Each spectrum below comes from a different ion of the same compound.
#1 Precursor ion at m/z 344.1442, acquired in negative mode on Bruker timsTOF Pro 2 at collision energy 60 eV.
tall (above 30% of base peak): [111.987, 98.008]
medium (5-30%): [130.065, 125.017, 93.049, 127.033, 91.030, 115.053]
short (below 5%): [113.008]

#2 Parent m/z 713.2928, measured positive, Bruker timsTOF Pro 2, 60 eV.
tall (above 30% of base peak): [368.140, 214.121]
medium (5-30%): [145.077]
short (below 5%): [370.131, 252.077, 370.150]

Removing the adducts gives 345.1515 from 344.1442 as [M-H]-, 345.1518 from 713.2928 as [2M+Na]+.
- Which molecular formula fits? C18H23N3O2S
- Which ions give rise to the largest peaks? from the [2M+Na]+ precursor, 368.140 C18H23N3NaO2S+; 214.121 C12H17NNaO+; 145.077 C9H9N2+
- Enter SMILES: Cc1ncc(CNC(=O)N(CCCO)C2CCc3ccccc32)s1
